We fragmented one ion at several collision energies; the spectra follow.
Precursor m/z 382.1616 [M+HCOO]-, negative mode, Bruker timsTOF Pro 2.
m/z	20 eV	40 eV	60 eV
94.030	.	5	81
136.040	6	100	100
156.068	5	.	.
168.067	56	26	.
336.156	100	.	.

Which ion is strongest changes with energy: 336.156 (C16H22N3O5-) at the low end, 136.040 (C7H6NO2-) at the high end.
1. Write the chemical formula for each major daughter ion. 336.156 C16H22N3O5-, 168.067 C8H10NO3-, 136.040 C7H6NO2-, 94.030 C5H4NO-
2. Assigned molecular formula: C16H23N3O5
3. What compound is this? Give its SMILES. o1c(CNC(=O)NC(C)CN2CCCC2=O)cc(C(=O)OC)c1C
